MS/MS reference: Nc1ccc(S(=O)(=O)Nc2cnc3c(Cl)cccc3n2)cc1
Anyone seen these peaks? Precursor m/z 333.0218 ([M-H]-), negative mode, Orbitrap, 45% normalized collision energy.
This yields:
    92.050 → 3 = C6H6N-
    115.030 → 4
    117.046 → 21
    142.041 → 5 = C8H4N3-
    151.007 → 20
    156.012 → 2 = C6H6NO2S-
    176.002 → 100 = C8H3ClN3-
    177.009 → 15 = C8H4ClN3-
    178.017 → 60 = C8H5ClN3-
    181.007 → 4
    206.072 → 5
    224.976 → 3
    232.075 → 2
    233.082 → 6
    242.048 → 22
    267.043 → 7
    269.059 → 15
    333.020 → 79 = C14H10ClN4O2S-
